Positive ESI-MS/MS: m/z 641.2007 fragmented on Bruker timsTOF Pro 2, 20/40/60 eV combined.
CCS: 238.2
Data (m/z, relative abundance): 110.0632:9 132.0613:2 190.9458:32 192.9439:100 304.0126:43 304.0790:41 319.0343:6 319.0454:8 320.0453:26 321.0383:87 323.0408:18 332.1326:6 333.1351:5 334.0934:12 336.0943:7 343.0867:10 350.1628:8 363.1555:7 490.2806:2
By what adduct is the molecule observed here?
[2M+H]+
Proposed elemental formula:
C16H14F2N2O3
Identify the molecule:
3-{[2-(2,4-difluorophenoxy)acetamido]methyl}benzamide
Propose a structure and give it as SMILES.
NC(=O)c1cccc(CNC(=O)COc2ccc(F)cc2F)c1
